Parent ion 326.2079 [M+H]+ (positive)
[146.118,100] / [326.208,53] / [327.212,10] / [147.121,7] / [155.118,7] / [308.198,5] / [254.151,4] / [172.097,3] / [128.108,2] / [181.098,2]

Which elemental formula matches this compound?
C16H27N3O4
Can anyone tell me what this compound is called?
N-[3-(3,5-dimethyl-1,2-oxazol-4-yl)propyl]-6-(hydroxymethyl)-2,2-dimethylmorpholine-4-carboxamide
Top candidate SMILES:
Cc1noc(C)c1CCCNC(=O)N1CC(CO)OC(C)(C)C1
Which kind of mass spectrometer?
Bruker timsTOF Pro 2
Energy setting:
20 eV
CCS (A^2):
168.6
